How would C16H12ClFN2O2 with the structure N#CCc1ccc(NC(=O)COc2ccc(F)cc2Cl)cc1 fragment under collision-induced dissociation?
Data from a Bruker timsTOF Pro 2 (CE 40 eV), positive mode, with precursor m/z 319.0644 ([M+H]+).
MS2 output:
strong (>30%): 91.0547 [C7H7+] 95.0294 [C6H4F+] 104.0624 130.0654 [C9H8N+] 131.0736 133.0528 145.0761 [C9H9N2+] 159.0015 [C7H5ClFO+] 173.0715 [C10H9N2O+]
medium (5-30%): 103.0547 104.0495 [C7H6N+] 105.0573 [C7H7N+] 106.0655 [C7H8N+] 116.0501 118.0656 [C8H8N+] 119.0735 [C8H9N+] 128.9908 [C6H3ClF+] 131.0059 [C6H5ClF+] 146.0604 [C9H8NO+]
Collision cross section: 177.8
